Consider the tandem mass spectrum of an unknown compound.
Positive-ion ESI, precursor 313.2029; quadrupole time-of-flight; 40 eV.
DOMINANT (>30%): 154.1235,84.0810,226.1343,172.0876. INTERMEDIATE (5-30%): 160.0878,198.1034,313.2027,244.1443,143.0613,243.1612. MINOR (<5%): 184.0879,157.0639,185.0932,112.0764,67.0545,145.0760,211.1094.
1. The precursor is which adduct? [M+H]+
2. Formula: C18H24N4O
3. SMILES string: Cc1cccc2c(N3CCCC(NC(=O)C(C)C)C3)ncnc12
